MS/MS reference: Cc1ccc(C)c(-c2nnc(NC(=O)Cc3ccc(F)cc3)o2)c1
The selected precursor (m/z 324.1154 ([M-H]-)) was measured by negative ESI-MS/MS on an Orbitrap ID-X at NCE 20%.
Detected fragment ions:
[324.114,100] [188.082,61] [177.046,62] [173.071,6] [145.076,5]
